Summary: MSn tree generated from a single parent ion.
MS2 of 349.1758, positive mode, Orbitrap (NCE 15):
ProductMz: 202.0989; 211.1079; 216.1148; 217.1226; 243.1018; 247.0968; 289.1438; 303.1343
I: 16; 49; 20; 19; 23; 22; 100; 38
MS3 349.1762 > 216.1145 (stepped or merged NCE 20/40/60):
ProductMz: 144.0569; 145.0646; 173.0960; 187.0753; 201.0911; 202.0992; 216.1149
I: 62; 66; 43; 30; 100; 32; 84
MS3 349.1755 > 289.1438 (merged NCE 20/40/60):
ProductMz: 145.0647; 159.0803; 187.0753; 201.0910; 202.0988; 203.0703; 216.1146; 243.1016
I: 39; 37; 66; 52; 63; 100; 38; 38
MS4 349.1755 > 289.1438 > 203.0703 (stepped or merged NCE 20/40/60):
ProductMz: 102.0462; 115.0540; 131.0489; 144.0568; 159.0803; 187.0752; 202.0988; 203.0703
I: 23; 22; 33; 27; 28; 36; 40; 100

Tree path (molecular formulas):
C18H25N2O5+ -(C4H9N2O3)-> C14H16O2+
C18H25N2O5+ -(CH4N2O)-> C17H21O4+
Adduct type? [M+H]+. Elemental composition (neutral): C18H24N2O5. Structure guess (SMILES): CCCC1=C(C(=O)OCC)C(c2cccc(OC)c2OC)NC(=O)N1.
